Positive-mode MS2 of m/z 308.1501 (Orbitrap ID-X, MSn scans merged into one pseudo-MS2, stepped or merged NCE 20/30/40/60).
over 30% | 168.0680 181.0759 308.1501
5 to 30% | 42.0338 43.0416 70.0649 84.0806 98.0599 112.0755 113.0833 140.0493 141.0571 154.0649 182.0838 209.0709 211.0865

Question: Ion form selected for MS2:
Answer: [M+H]+
Question: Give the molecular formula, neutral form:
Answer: C17H17N5O
Question: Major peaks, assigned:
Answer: 113.0833 C6H11NO+; 112.0755 C6H10NO+; 98.0599 C5H8NO+; 84.0806 C5H10N+; 70.0649 C4H8N+; 43.0416 C2H5N+; 42.0338 C2H4N+
Question: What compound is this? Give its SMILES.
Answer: O=C(Cn1cc(-c2cnc3ccccc3c2)nn1)N1CCCC1
